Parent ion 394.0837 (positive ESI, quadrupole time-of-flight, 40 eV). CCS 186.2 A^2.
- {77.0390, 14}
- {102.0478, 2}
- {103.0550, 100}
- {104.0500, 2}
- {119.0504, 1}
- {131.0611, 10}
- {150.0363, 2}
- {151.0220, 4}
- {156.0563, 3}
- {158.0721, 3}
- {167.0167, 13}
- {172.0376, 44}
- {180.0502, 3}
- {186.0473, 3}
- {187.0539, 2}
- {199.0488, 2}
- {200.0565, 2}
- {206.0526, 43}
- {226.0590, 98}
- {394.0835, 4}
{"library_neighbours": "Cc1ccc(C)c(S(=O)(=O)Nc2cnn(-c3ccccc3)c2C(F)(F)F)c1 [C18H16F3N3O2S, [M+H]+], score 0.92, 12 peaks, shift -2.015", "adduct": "[M+H]+", "neutral_mass": "393.0759", "candidate_formulas": "C11H14F2N7O5P (+0.5 ppm), C18H14F3N3O2S (+1.4 ppm), C20H21ClFNS2 (-6.0 ppm), C17H22Cl2FNO2S (+8.1 ppm), C10H15F4N5O5S (+8.7 ppm); 179 CHNOPSFCl formulas within 10 ppm", "formula": "C18H14F3N3O2S", "name": "4-ethenyl-N-[1-phenyl-5-(trifluoromethyl)-1H-pyrazol-4-yl]benzene-1-sulfonamide", "smiles": "C=Cc1ccc(S(=O)(=O)Nc2cnn(-c3ccccc3)c2C(F)(F)F)cc1"}
